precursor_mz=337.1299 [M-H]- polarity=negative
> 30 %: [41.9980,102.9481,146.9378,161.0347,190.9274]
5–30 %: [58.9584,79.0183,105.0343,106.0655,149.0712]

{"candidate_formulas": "C15H22ClF3N2O (-0.3 ppm), C18H26O2S2 (-0.7 ppm), C18H18N4O3 (-2.1 ppm), C10H20ClFN8O2 (-3.0 ppm); 30 CHNOPSFCl formulas within 5 ppm", "formula": "C18H18N4O3", "fragments": "161.0347 C8H5N2O2-; 106.0655 C7H8N-; 41.9980 CNO-", "smiles": "Cc1cccc(NC(=O)NCCn2nc(-c3ccco3)ccc2=O)c1", "instrument": "Orbitrap ID-X", "collision_energy": "merged NCE 15/20/60"}
